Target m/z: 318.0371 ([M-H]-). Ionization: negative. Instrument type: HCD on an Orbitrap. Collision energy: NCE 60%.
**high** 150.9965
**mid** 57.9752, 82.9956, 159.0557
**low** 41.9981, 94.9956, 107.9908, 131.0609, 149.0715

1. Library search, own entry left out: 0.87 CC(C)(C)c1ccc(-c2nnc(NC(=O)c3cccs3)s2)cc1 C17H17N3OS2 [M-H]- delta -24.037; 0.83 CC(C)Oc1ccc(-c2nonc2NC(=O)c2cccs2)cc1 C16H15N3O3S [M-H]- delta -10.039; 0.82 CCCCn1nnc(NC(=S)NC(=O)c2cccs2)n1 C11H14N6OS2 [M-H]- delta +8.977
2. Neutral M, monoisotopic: 319.0449
3. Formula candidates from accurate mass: C14H13N3O2S2 (-1.7 ppm), C8H12F3N3O5S (-1.9 ppm), C7H16ClFN5O2PS (+2.8 ppm), C14H7F6NO (+3.7 ppm); 38 CHNOPSFCl formulas within 5 ppm
4. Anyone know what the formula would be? C14H13N3O2S2
5. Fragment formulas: 82.9956 C4H3S-; 57.9752 CNS-; 41.9981 CNO-
6. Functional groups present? amide, benzene ring, thiophene
7. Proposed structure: c1c(C)cccc1C(=O)NNC(=S)NC(=O)c1cccs1
